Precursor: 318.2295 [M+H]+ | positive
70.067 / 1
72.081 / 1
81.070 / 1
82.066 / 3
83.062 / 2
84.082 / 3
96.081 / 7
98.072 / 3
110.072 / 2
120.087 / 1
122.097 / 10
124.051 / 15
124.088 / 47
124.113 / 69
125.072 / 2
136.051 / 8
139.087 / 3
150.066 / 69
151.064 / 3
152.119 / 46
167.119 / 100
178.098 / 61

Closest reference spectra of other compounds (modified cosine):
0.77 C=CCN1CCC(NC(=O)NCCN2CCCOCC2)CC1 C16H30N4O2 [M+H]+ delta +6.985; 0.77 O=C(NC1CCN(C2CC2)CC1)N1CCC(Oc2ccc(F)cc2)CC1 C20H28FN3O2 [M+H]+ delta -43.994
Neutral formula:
C17H27N5O
Q: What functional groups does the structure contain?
tertiary amine; urea; piperidine; pyrazole
Canonical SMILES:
Cn1nc(C2CCC2)cc1NC(=O)NC1CCN(C2CC2)CC1
Instrument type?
Bruker timsTOF Pro 2
Collision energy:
40 eV
Collision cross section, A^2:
185.7
